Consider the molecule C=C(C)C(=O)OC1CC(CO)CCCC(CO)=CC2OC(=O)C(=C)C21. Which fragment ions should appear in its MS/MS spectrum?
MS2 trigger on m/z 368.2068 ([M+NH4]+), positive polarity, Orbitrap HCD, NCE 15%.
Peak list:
productMz:171.1171, i:0.130
productMz:173.1329, i:0.056
productMz:183.1172, i:1.000
productMz:199.1120, i:0.327
productMz:201.1277, i:0.624
productMz:211.1122, i:0.206
productMz:217.1229, i:0.248
productMz:219.1383, i:0.074
productMz:229.1227, i:0.770
productMz:235.1334, i:0.063
productMz:247.1331, i:0.798
productMz:265.1436, i:0.050
